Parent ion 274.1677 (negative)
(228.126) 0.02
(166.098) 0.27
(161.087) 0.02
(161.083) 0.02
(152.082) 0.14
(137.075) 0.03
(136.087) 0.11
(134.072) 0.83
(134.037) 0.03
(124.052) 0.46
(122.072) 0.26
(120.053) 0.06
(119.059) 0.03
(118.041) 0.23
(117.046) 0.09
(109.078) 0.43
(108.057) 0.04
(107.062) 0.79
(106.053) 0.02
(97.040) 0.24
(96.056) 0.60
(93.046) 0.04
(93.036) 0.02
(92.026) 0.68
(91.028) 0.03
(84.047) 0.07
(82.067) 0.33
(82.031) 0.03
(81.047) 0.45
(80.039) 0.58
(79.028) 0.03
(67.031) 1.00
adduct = [M-H]-
neutral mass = 275.1746
candidate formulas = C14H21N5O (+1.3 ppm), C11H22FN5O2 (-2.8 ppm), C14H29NS2 (+3.0 ppm), C13H26ClN3O (-5.3 ppm); 7 CHNOPSFCl formulas within 10 ppm
formula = C14H21N5O
fragments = 134.072 C7H8N3-; 107.062 C6H7N2-; 96.056 C4H6N3-; 80.039 C4H4N2-; 67.031 C3H3N2-
smiles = CC(C)n1nccc1C1OCCC1NCc1ncc[nH]1
instrument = Bruker timsTOF Pro 2
collision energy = 40 eV
ccs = 162.9
